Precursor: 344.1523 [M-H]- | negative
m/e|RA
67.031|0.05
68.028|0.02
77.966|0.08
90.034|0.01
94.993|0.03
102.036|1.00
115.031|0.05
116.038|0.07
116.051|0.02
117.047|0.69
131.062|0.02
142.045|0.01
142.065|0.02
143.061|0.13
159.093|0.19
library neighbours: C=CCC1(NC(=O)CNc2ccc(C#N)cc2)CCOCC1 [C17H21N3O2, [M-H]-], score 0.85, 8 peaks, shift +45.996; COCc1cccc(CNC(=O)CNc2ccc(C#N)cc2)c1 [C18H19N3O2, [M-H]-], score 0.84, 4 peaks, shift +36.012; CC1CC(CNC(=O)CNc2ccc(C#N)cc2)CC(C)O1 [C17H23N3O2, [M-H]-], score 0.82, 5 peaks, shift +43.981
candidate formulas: C12H21ClFN9 (+1.0 ppm), C20H19N5O (+1.8 ppm), C14H29F2NO2S2 (-3.5 ppm), C9H25ClFN9S (-8.8 ppm); 47 CHNOPSFCl formulas within 10 ppm
formula: C20H19N5O
rdbe: 14
smiles: CC(NC(=O)CNc1ccc(C#N)cc1)c1cccc(-n2cccn2)c1
instrument: Bruker timsTOF Pro 2
collision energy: 60 eV
ccs: 191.3
